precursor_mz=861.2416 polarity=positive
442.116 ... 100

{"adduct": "[2M+Na]+", "neutral_mass": "419.1257", "formula": "C21H17F4N3O2", "instrument": "Bruker timsTOF Pro 2", "collision_energy": "60 eV", "ccs": "289.8"}
